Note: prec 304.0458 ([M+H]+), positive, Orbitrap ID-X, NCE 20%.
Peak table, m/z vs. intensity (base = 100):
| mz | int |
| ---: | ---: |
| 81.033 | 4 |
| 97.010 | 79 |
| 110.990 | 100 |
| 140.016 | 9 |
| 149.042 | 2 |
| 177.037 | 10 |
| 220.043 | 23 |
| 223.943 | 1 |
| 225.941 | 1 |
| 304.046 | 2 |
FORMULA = C15H13NO2S2
SMILES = O=C(c1ccsc1)N(Cc1ccoc1)Cc1cccs1
